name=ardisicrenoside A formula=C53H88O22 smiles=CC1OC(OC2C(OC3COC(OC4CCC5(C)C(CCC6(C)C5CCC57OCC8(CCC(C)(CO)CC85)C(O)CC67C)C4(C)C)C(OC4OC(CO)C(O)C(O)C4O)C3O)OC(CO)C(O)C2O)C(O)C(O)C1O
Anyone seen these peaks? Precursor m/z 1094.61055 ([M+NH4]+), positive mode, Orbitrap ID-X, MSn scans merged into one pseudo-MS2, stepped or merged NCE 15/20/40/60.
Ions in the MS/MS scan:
major, >30%	85.02824, 129.05440, 279.10761, 309.11832, 441.16147, 457.36766
moderate, 5-30%	97.02815, 147.06509, 243.08638, 273.09689, 295.10255, 439.35754
